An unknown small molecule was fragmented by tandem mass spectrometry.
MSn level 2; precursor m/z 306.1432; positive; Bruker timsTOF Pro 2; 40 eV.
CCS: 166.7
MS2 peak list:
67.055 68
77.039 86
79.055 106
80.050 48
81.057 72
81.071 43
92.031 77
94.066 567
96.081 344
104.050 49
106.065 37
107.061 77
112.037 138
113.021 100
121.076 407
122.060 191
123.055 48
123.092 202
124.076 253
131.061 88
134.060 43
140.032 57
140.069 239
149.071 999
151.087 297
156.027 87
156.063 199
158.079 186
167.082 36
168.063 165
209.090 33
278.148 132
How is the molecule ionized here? [M+H]+. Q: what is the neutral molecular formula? C13H18F3N3O2. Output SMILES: CCN(CC(O)C(F)(F)F)C(=O)c1cncnc1C(C)C.
